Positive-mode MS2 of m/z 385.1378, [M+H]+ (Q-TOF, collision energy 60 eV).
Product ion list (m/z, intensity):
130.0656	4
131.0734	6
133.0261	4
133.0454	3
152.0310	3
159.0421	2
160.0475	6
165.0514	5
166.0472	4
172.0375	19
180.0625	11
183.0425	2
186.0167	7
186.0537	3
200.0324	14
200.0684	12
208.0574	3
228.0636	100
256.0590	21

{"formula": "C18H19F3N2O4", "smiles": "O=C(O)C1CCCN(C(=O)c2cc(N3CCCC3=O)cc(C(F)(F)F)c2)C1"}
